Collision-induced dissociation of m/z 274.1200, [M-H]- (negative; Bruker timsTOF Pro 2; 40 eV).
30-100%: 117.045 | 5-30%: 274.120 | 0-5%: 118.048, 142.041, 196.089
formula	C14H17N3O3
fragments	196.089 C12H10N3-, 117.045 C7H5N2-
smiles	n1[nH]c2ccccc2c1C(=O)NC1(CO)CCOCC1
